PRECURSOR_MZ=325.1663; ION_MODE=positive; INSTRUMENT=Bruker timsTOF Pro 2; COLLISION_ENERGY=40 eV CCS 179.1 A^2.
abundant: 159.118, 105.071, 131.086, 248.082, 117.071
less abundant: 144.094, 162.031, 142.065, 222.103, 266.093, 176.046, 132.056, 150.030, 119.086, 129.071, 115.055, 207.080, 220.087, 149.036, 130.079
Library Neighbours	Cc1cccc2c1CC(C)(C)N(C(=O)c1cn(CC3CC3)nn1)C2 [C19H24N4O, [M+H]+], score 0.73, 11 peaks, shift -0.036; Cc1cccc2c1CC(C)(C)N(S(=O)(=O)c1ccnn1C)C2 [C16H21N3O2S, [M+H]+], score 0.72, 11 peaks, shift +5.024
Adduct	[M+H]+
Candidate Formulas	C18H20N4O2 (+1.2 ppm), C12H26Cl2N6 (-1.8 ppm), C10H25ClN8S (-6.5 ppm), C13H18F2N8 (-10.0 ppm); 34 CHNOPSFCl formulas within 10 ppm
Formula	C18H20N4O2
Smiles	c1(C(N)=O)nccnc1C(=O)N1CC(c2ccccc2C)CC1C
Name	3-[2-methyl-4-(2-methylphenyl)pyrrolidine-1-carbonyl]pyrazine-2-carboxamide
